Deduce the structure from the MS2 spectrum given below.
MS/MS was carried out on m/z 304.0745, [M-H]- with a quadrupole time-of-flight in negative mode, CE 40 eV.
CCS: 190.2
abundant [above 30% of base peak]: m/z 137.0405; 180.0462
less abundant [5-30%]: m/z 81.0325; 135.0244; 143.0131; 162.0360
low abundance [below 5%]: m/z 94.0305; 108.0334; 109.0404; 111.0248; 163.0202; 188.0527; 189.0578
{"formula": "C14H12FN3O4", "groups": "carboxylic acid, amide, benzene ring, pyrazole, aryl fluoride", "smiles": "O=C(O)Cn1ccc(NC(=O)C2Cc3cc(F)ccc3O2)n1"}
